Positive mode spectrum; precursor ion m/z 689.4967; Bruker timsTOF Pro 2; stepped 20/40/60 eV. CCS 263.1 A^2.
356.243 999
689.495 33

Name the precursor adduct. [2M+Na]+. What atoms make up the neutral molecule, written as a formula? C18H31N5O. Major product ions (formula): 356.243 C18H31N5NaO+.
